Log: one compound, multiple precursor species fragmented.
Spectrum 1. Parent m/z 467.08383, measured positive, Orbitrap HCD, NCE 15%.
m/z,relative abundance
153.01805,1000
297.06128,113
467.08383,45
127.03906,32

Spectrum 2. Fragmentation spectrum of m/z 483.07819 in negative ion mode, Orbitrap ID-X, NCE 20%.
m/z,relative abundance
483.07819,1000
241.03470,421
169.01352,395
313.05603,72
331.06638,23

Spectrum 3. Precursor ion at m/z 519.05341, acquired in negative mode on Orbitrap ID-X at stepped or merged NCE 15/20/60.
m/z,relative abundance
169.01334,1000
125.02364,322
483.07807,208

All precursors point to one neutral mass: 484.0871 from 467.08383 as [M+H-H2O]+; 484.0855 from 483.07819 as [M-H]-; 484.0840 from 519.05341 as [M+Cl]-.
1. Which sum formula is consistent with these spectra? C20H20O14
2. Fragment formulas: from the [M+Cl]- precursor, 169.01334 C7H5O5-, 125.02364 C6H5O3-
3. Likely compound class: Benzenoids > Benzene and substituted derivatives
4. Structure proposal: O=C(OCC1OC(O)C(O)(COC(=O)c2cc(O)c(O)c(O)c2)C1O)c1cc(O)c(O)c(O)c1
5. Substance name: Hamamelitannin
